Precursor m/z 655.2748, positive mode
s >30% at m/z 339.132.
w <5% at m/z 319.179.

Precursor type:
[2M+Na]+
What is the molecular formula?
C17H20N2O4
MS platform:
Bruker timsTOF Pro 2
CE:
40 eV
CCS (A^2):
258.5
